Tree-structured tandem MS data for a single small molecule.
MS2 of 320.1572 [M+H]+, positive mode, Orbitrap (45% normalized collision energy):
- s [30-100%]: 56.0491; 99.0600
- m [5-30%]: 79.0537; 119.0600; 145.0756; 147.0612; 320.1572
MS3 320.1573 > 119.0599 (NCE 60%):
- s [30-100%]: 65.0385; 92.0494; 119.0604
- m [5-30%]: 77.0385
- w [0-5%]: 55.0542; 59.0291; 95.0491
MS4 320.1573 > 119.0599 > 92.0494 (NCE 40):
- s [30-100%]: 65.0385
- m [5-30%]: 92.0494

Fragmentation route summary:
C17H20F2N3O+ -(C10H13F2NO)-> C7H7N2+ -(CHN)-> C6H6N+
{"formula": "C17H19F2N3O", "smiles": "O=C(C1CCC(F)(F)CC1)N1CC(n2cnc3ccccc32)C1"}
